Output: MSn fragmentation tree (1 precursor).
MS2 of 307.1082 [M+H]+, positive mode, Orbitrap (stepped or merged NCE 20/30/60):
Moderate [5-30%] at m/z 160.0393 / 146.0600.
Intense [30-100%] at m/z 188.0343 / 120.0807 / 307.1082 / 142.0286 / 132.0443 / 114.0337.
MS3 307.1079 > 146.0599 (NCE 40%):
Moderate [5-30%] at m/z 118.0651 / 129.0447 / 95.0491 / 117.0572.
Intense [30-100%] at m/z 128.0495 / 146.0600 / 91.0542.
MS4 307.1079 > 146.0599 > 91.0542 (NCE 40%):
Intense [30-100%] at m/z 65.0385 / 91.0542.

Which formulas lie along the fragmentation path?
C18H15N2O3+ -(C9H7NO2)-> C9H8NO+ -(C2HNO)-> C7H7+
FORMULA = C18H14N2O3
CLASS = Hydroxycinnamic acids and derivatives
SMILES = C(=O)(C(C#N)=Cc1ccc(O)c(O)c1)N1CCc2ccccc21
NAME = Tyrphostin AG 528
